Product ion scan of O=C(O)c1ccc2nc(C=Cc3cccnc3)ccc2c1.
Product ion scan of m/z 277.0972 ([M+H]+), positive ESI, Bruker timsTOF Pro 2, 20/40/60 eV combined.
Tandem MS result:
(101.039 4), (116.050 4), (117.058 6), (128.050 6), (172.040 10), (204.081 10), (230.084 7), (231.092 20), (232.099 12), (250.087 5), (275.082 5), (277.099 100)
